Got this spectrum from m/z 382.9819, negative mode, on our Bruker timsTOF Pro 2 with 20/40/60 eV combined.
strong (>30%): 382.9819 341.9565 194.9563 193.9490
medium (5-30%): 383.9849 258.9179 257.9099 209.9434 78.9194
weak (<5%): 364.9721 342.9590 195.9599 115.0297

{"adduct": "[M-H]-", "neutral_mass": "383.9892", "precursor_ion": "C13H12BrN4O3S-", "fragments": "341.9565 C11H9BrN3O3S-, 258.9179 C7H4BrN2O2S-, 257.9099 C7H3BrN2O2S-, 194.9563 C7H4BrN2-, 193.9490 C7H3BrN2-, 78.9194 Br-", "diagnostic_ions": "78.9194 = bromide", "formula": "C13H13BrN4O3S", "rdbe": "9", "groups": "alcohol; nitrile; sulfonamide; pyridine; pyrrolidine; aryl bromide", "smiles": "N#CCC1(O)CCN(S(=O)(=O)c2c[nH]c3ncc(Br)cc23)C1", "name": "2-[1-({5-bromo-1H-pyrrolo[2,3-b]pyridin-3-yl}sulfonyl)-3-hydroxypyrrolidin-3-yl]acetonitrile"}
